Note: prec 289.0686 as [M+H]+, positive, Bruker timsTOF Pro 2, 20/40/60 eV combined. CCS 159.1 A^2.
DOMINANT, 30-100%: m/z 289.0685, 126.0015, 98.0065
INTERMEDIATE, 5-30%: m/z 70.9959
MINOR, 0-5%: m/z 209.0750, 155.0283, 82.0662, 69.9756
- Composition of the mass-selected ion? C11H17N2O3S2+
- Anyone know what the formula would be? C11H16N2O3S2
- Propose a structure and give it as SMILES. Cc1cc(C(=O)N2CCC(CS(C)(=O)=O)C2)ns1
